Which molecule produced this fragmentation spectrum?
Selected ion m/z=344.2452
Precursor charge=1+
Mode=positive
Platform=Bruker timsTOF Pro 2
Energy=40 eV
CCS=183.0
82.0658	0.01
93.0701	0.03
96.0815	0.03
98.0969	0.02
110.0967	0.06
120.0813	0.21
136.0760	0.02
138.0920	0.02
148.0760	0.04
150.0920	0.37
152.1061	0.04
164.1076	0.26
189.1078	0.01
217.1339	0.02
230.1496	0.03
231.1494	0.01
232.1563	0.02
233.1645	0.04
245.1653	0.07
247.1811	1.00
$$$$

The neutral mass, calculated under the [M+H]+ assumption, is 344.2452 - 1.0073 = 343.2379 Da.
10 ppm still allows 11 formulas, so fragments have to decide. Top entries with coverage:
C16H30FN5O2 -1.3 ppm, 91%
C19H29N5O +2.1 ppm, 98%
C17H34N3O2P -2.7 ppm, 48%
Note: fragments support C19H29N5O best. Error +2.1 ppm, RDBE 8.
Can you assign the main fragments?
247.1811 C15H23N2O+, loss of C4H7N3
245.1653 C15H21N2O+, loss of C4H9N3
233.1645 C14H21N2O+, loss of C5H9N3
164.1076 C10H14NO+, loss of C9H16N4
152.1061 C9H14NO+, loss of C10H16N4
150.0920 C9H12NO+, loss of C10H18N4
148.0760 C9H10NO+, loss of C10H20N4
120.0813 C8H10N+, loss of C11H20N4O
110.0967 C7H12N+, loss of C12H18N4O
Verdict: COc1c(C)cnc(CN2CCCCC2Cn2nc(C)nc2C)c1C (formula C19H29N5O).
